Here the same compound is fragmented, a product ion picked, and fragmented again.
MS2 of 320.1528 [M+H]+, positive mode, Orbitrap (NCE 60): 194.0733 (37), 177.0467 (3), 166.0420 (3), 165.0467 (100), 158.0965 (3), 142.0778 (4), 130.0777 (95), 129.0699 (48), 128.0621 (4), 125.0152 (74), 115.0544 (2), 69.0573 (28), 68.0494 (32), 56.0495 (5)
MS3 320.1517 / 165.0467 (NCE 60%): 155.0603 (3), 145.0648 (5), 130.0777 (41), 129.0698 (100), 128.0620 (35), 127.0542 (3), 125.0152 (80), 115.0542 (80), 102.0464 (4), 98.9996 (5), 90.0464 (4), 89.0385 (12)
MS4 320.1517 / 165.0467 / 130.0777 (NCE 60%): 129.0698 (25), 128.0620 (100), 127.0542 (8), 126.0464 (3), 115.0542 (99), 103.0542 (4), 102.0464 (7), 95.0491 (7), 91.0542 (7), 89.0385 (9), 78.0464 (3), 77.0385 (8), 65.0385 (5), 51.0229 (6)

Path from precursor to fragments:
C17H23ClN3O+, minus C7H13N3O gives C10H10Cl+, minus Cl gives C10H10+
- Give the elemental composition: C17H22ClN3O
- Putative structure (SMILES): CC(C)(C)c1nnc(CN2CCCC2c2ccccc2Cl)o1
